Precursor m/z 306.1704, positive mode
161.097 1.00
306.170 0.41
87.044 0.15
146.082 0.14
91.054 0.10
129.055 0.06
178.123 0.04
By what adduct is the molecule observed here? [M+H]+. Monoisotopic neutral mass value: 305.1627. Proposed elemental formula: C17H23NO4. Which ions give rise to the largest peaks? 161.097 C11H13O+, 146.082 C6H12NO3+, 87.044 C4H7O2+. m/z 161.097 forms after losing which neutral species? C6H11NO3. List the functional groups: amide; benzene ring. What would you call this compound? 2-(1,3-dioxan-2-yl)-N-[(oxolan-2-yl)(phenyl)methyl]acetamide. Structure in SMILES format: O=C(CC1OCCCO1)NC(c1ccccc1)C1CCCO1. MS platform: Bruker timsTOF Pro 2. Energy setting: 20 eV. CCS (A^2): 165.2.
